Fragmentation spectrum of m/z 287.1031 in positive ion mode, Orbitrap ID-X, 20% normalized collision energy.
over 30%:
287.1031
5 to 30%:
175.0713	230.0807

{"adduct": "[M+H-H2O]+", "formula": "C15H16N2O5", "smiles": "COc1ccc(C(C)=O)c(Oc2cc(=O)n(C)c(=O)n2C)c1"}
